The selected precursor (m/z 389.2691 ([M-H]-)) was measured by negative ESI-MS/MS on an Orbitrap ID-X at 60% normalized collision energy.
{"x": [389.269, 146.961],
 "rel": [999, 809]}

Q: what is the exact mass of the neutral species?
390.2770
Predicted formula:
C24H38O4
